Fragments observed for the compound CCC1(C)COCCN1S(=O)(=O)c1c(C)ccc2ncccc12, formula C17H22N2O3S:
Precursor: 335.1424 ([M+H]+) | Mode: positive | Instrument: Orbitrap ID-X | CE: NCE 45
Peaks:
**intense (30-100%)** 143.0730 [C10H9N+] 158.0601 206.0273 [C10H8NO2S+]
**moderate (5-30%)** 69.0699 [C5H9+] 142.0653 [C10H8N+] 144.0809 [C10H10N+] 157.0887 185.1076
